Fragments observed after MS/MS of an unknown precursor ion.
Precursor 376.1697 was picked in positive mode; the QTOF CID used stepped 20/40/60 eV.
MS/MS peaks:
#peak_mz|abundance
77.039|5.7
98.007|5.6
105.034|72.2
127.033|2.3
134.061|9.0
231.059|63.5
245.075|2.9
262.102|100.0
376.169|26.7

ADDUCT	[M+H]+
PRECURSOR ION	C19H26N3O3S+
FORMULA	C19H25N3O3S
GROUPS	amide, alcohol, tertiary amine, benzene ring, thiazole
SMILES	CN(Cc1csc(CNC(=O)c2ccccc2)n1)C1(CO)CCOCC1
